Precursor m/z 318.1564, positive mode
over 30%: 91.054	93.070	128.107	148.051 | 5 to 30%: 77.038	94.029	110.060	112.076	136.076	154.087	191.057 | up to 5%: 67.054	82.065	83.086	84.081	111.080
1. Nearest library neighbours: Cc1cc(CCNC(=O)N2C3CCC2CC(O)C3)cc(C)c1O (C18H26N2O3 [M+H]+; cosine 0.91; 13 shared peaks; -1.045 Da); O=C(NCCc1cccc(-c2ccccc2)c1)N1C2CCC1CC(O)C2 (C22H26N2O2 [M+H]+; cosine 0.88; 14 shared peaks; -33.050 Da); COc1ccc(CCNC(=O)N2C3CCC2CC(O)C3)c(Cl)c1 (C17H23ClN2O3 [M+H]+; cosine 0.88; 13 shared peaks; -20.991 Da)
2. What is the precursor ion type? [M+H]+
3. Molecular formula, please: C15H19N5O3
4. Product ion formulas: 148.051 C7H6N3O+, 128.107 C7H14NO+, 93.070 C7H9+, 91.054 C7H7+, 77.038 C6H5+
5. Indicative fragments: 84.081 = tetrahydropyridinium (piperidine type)
6. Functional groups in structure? alcohol; urea; piperidine; pyrrolidine; furan
7. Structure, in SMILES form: O=C(NCc1nc(-c2ccco2)n[nH]1)N1C2CCC1CC(O)C2
8. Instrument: Bruker timsTOF Pro 2
9. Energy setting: 40 eV
10. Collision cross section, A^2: 176.3
